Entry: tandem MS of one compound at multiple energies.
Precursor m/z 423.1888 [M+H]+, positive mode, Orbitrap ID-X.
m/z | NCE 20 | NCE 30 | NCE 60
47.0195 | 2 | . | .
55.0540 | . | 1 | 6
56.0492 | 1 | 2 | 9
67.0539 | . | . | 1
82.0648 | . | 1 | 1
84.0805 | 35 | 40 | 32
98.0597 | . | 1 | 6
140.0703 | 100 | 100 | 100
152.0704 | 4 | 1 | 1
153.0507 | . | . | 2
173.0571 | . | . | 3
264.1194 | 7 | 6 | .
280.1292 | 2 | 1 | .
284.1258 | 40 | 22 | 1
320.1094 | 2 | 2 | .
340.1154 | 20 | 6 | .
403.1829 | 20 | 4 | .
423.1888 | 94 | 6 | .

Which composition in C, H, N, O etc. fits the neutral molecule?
C22H25F3N2O3
SMILES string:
Cc1cc(OC2CCN(C(=O)CCc3ccc(C(F)(F)F)cc3)CC2)cc(=O)n1C
